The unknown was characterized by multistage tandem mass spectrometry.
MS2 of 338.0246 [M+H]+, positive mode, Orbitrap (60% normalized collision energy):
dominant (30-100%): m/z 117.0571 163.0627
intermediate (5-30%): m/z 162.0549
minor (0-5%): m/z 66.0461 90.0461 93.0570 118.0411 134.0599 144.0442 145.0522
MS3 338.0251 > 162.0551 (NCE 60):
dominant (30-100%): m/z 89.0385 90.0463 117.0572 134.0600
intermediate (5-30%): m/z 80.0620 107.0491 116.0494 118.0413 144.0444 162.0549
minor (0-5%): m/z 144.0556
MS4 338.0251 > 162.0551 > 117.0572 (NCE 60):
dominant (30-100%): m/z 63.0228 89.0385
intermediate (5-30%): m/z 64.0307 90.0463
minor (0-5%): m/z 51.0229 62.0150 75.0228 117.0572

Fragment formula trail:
C15H13ClNO4S+ -(C6H5ClO2S)-> C9H8NO2+ -(CHO2)-> C8H7N+
formula: C15H12ClNO4S
smiles: c1ccc(Cl)c(S(=O)(=O)N2CCc3cccc(C(=O)O)c32)c1
